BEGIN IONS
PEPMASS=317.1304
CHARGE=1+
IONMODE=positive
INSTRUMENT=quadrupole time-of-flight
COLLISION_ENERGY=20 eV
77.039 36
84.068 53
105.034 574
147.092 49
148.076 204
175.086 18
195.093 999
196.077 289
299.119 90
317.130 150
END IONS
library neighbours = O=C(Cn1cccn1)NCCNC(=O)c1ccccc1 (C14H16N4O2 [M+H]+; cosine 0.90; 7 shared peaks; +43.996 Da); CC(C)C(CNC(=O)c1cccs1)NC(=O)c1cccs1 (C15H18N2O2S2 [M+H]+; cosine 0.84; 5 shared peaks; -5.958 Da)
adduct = [M+H]+
formula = C17H17FN2O3
neutral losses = H2O (water) to 299.119
smiles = O=C(COc1ccccc1F)NCCNC(=O)c1ccccc1
